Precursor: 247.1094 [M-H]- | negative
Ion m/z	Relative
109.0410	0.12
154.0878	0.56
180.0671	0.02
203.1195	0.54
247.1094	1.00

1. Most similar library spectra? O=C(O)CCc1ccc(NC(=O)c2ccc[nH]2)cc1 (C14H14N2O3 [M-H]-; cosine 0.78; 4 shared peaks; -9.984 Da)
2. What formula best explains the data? C13H16N2O3
3. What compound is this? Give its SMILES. O=C(O)C1CC12CCN(C(=O)c1ccc[nH]1)CC2
4. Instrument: Bruker timsTOF Pro 2
5. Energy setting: 20/40/60 eV combined
6. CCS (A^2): 154.6
